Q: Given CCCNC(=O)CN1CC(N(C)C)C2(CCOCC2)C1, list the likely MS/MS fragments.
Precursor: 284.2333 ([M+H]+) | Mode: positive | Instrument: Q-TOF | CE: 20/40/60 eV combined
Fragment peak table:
MZ:284.2339 | i:100
MZ:239.1752 | i:50
MZ:197.1632 | i:4
MZ:186.1618 | i:12
MZ:152.1077 | i:94
MZ:141.1022 | i:18
MZ:108.0812 | i:7
MZ:99.0919 | i:6
MZ:94.0654 | i:8
MZ:86.0843 | i:14
MZ:79.0546 | i:5
MZ:72.0803 | i:5
CCS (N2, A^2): 168.3
